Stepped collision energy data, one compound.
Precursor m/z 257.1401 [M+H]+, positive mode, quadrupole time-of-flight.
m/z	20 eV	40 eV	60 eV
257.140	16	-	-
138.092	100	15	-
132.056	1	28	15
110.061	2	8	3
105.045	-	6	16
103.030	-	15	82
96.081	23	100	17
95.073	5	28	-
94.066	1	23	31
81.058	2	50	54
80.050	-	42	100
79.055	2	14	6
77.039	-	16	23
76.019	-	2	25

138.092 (C8H12NO+) dominates at low energy and 80.050 (C5H6N+) at high energy.
Q: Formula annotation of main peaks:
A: 138.092 C8H12NO+, 132.056 C7H6N3+, 105.045 C6H5N2+, 103.030 C6H3N2+, 96.081 C6H10N+, 95.073 C6H9N+, 94.066 C6H8N+, 81.058 C5H7N+
Q: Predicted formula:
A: C14H16N4O
Q: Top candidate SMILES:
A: Cc1onc(C)c1C(C)CNc1cc(C#N)ccn1
